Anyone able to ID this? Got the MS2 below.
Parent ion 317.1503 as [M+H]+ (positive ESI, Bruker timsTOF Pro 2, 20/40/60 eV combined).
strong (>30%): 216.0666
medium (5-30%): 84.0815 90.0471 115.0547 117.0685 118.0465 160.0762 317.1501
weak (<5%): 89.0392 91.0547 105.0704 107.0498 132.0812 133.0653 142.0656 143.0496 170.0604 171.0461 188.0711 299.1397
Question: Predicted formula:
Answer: C17H20N2O4
Question: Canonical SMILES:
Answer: O=C1CC(Cc2ccc(C(=O)N3CCCC3CO)cc2)C(=O)N1
